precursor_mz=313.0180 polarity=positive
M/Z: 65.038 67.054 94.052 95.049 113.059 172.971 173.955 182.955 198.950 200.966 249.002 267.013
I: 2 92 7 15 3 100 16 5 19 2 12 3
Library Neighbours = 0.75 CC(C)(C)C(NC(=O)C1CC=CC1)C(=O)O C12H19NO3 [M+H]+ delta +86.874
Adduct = [M+H]+
Formula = C12H13BrN2O3
Precursor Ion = C12H14BrN2O3+
Fragments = 249.002 C11H10BrN2+, 198.950 C6H4BrN2O+, 182.955 C6H4BrN2+, 172.971 C5H6BrN2+, 95.049 C6H7O+, 94.052 C5H6N2+, 67.054 C5H7+
Groups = carboxylic acid, amide, pyridine, aryl bromide
Smiles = O=C(O)C1CCC(C(=O)Nc2ccc(Br)cn2)C1
Instrument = Orbitrap ID-X
Collision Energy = NCE 60
